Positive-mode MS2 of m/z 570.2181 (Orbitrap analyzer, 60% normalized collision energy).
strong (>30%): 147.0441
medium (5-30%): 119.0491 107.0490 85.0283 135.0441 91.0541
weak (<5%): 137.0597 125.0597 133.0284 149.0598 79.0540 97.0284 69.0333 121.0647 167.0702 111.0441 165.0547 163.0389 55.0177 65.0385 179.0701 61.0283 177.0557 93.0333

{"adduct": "[M+NH4]+", "formula": "C26H32O13", "name": "Prinsepiol-4-O-Beta-D-Glucopyranoside", "smiles": "COc1cc(C2OCC3(O)C(c4ccc(OC5OC(CO)C(O)C(O)C5O)c(OC)c4)OCC23O)ccc1O", "main_family": "Caprifoliaceae"}
